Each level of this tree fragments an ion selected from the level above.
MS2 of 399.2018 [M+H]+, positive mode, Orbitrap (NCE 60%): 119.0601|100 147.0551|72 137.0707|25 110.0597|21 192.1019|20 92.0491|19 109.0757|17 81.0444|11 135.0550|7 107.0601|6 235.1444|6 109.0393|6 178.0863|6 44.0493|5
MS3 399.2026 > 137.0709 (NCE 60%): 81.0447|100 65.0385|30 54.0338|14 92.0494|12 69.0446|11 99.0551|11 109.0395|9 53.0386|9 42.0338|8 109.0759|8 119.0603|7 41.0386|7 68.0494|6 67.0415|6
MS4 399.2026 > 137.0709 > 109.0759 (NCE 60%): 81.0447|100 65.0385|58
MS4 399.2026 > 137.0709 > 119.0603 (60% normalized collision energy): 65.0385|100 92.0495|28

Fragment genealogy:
C21H27N4O4+ -(C14H18N2O3)-> C7H9N2O+ -(CO)-> C6H9N2+
C21H27N4O4+ -(C14H18N2O3)-> C7H9N2O+ -(H2O)-> C7H7N2+
Provide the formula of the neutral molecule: C21H26N4O4
SMILES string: COC(=O)c1ccc(N2CCN(C(=O)c3cn[nH]c3C3CCCO3)C(C)C2)cc1
